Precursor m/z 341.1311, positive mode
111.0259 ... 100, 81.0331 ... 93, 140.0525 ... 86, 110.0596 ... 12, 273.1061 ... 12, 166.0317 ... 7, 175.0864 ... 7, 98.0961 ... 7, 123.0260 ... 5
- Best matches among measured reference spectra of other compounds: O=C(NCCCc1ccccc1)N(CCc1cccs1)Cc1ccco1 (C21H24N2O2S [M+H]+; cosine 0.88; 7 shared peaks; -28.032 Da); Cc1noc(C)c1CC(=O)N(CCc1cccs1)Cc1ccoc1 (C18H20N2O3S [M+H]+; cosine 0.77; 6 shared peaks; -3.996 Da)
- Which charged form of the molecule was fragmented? [M+H]+
- Formulas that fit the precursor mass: C17H22FO4P (-0.4 ppm), C14H20F4N2OS (+1.7 ppm), C19H20N2O2S (-2.1 ppm), C16H22Cl2N4 (+4.9 ppm); 38 CHNOPSFCl formulas within 5 ppm
- Chemical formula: C19H20N2O2S
- What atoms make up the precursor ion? C19H21N2O2S+
- What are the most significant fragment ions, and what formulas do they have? 140.0525 C7H10NS+; 111.0259 C6H7S+; 81.0331 C5H5O+
- Propose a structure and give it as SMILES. c1ccoc1CN(CCc1cccs1)C(=O)Nc1ccccc1C
- Which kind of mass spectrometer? Orbitrap ID-X
- Energy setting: NCE 30%
